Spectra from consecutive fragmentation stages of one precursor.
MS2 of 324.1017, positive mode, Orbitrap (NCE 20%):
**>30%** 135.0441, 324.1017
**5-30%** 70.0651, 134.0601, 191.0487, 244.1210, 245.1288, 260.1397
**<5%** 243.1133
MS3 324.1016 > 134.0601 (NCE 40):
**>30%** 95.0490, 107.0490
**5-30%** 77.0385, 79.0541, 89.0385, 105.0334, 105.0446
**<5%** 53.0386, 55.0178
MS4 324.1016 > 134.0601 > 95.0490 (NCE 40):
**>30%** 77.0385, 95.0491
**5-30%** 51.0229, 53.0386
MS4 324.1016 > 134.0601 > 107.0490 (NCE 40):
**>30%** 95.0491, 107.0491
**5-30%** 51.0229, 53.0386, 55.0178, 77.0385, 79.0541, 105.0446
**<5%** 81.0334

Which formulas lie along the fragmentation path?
C14H18N3O4S+ -(C6H10N2O3S)-> C8H8NO+ -(C2HN)-> C6H7O+
C14H18N3O4S+ -(C6H10N2O3S)-> C8H8NO+ -(CHN)-> C7H7O+
Fragmented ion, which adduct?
[M+H]+
Write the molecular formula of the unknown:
C14H17N3O4S
What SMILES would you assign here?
CCn1cc(S(=O)(=O)NCc2ccc(C(=O)O)cc2)nc1C
Compound:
4-[(1-ethyl-2-methyl-1H-imidazole-4-sulfonamido)methyl]benzoic acid
